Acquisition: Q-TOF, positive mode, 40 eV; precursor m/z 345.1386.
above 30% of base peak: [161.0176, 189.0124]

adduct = [M+H]+
formula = C17H20N4O2S
smiles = C1(CCC(N)=O)CCCN(C(=O)c2cnc(-c3ccccn3)s2)C1
